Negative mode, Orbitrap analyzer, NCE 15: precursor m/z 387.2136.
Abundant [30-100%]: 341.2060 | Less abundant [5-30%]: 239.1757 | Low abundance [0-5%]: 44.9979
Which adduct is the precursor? [M+HCOO]-
Formula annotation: C17H30N2O5
In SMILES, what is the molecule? CCOC(=O)C1OC1C(=O)NC(CC(C)C)C(=O)NCCC(C)C
Assigned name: Aloxistatin
